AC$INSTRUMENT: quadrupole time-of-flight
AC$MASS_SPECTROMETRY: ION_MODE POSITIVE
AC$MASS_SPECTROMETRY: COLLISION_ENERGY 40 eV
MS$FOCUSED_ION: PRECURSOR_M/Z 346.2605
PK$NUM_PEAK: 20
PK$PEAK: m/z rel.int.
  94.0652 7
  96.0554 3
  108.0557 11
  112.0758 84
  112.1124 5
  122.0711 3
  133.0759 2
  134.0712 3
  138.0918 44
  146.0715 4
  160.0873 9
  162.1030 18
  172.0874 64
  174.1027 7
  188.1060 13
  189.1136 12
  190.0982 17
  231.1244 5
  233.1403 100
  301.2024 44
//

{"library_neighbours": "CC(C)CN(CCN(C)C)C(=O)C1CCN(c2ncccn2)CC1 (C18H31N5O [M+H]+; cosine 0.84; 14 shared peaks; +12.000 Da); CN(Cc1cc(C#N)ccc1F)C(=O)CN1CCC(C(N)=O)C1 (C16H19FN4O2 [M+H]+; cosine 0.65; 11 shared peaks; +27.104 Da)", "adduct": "[M+H]+", "formula": "C19H31N5O", "precursor_ion": "C19H32N5O+", "fragments": "301.2024 C17H25N4O+, 233.1403 C12H17N4O+, 172.0874 C10H10N3+, 138.0918 C8H12NO+, 112.0758 C6H10NO+", "groups": "amide; tertiary amine; piperidine; pyrimidine", "smiles": "C(=O)(C1CCN(c2ncccn2)CC1)N(CCN(C)C)C1CCCC1"}
